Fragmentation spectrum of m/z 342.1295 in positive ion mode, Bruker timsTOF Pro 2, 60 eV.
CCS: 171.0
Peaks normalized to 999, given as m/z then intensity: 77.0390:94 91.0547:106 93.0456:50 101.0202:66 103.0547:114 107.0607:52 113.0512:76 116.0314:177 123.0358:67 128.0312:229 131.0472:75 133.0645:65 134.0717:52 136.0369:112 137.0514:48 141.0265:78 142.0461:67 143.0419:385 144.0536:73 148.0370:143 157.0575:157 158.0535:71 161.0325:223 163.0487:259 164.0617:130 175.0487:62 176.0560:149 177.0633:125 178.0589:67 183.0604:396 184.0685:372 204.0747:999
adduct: [M+H]+
formula: C13H14F3N7O
groups: lactam; aniline nitrogen; pyrimidine; trifluoromethyl
smiles: Cc1cc(C(F)(F)F)nc(N(C)Cc2nnc3n2CCNC3=O)n1
